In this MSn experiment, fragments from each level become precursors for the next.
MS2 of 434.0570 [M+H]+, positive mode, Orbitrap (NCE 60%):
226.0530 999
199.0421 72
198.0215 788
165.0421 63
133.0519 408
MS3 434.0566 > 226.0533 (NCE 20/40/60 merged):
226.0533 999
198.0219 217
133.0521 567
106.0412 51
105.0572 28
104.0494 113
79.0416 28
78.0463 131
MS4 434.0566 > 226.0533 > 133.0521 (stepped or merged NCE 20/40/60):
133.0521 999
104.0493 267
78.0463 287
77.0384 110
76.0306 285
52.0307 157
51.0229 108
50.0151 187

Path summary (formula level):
C19H17ClN3O5S+ -(C9H5ClN2O2)-> C10H12NO3S+ -(C2H5O2S)-> C8H7NO+
What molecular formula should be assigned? C19H16ClN3O5S. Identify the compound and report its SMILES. CCS(=O)(=O)c1ccc2c(c1)N(Cc1nc(-c3ccccc3Cl)no1)C(=O)CO2. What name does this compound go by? 4-{[3-(2-CHLOROPHENYL)-1,2,4-OXADIAZOL-5-YL]METHYL}-6-(ETHANESULFONYL)-3,4-DIHYDRO-2H-1,4-BENZOXAZIN-3-ONE.
